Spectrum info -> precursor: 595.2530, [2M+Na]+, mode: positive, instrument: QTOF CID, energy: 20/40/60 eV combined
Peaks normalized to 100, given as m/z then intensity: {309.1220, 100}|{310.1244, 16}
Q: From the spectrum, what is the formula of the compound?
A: C16H18N2O3
